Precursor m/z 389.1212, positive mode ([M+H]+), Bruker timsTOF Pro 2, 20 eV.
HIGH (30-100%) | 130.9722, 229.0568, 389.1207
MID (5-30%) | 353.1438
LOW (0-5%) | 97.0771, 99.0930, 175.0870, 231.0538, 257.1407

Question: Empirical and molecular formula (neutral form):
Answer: C19H21ClN4OS
Question: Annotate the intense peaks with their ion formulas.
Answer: 353.1438 C19H21N4OS+, 229.0568 C10H14ClN2S+, 130.9722 C5H4ClS+
Question: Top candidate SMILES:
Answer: Cn1c(CN2CCN(Cc3ccc(Cl)s3)CC2)nc2ccccc2c1=O
